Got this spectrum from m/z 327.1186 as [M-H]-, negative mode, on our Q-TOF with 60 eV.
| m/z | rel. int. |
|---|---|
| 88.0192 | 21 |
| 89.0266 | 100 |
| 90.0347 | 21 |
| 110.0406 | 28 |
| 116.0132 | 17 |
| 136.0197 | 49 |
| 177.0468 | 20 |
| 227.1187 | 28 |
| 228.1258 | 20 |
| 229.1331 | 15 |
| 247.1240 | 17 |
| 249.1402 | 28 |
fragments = 249.1402 C14H18FN2O-, 227.1187 C14H15N2O-, 110.0406 C6H5FN-
formula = C15H21FN2O3S
rdbe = 6
groups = amide, aniline nitrogen, sulfonamide, benzene ring, aryl fluoride
smiles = CC1CCCN(C(=O)c2ccc(F)c(NS(C)(=O)=O)c2)CC1
